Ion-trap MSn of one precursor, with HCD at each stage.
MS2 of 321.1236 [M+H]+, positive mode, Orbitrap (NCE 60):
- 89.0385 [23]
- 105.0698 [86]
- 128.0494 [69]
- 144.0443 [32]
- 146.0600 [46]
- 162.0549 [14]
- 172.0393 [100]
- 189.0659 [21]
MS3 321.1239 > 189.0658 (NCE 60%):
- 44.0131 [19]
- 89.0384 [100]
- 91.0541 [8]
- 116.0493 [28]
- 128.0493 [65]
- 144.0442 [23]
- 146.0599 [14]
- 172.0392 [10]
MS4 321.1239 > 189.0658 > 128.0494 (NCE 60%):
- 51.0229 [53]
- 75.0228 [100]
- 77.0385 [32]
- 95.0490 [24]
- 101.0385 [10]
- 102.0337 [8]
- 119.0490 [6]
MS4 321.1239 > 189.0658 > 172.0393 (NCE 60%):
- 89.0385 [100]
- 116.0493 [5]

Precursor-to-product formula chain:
C19H17N2O3+ -(C9H8O)-> C10H9N2O2+ -(CH3NO2)-> C9H6N+
C19H17N2O3+ -(C9H8O)-> C10H9N2O2+ -(H3N)-> C10H6NO2+
formula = C19H16N2O3
smiles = O=c1[nH]cc(C(=O)NC2c3ccccc3OC2C)c2ccccc12
